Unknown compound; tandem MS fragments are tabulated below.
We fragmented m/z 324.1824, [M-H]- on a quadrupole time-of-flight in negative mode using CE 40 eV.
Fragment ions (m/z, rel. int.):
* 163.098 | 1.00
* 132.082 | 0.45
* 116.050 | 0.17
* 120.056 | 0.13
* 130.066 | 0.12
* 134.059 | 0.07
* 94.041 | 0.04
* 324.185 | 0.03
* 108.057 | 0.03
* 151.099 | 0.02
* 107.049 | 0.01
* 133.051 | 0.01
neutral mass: 325.1903
formula: C18H23N5O
smiles: n1nc[nH]c1C1CCN(CC(=O)N2c3ccccc3CC2C)CC1
